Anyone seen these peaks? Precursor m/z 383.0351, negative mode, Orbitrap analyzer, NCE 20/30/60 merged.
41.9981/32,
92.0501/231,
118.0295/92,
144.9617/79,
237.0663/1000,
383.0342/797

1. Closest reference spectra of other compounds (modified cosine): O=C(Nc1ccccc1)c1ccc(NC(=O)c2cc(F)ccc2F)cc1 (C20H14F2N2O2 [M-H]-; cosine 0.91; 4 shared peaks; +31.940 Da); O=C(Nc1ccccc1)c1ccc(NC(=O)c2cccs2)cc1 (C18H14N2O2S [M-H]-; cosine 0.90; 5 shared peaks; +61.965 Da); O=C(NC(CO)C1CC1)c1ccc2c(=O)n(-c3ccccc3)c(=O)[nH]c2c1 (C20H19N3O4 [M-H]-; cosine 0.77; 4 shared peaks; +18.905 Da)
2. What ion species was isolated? [M-H]-
3. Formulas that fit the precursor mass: C12H15Cl2F5N2O2 (-1.8 ppm), C20H14Cl2N2O2 (-2.2 ppm), C10H13F5N2O6S (+2.4 ppm); 113 CHNOPSFCl formulas within 5 ppm
4. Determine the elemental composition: C20H14Cl2N2O2
5. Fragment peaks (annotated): 237.0663 C14H9N2O2-, 118.0295 C7H4NO-, 92.0501 C6H6N-
6. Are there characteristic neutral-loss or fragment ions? 41.9981 = cyanate
7. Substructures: amide; benzene ring; aryl chloride
8. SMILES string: O=C(Nc1ccccc1)c1ccc(NC(=O)c2ccc(Cl)cc2Cl)cc1
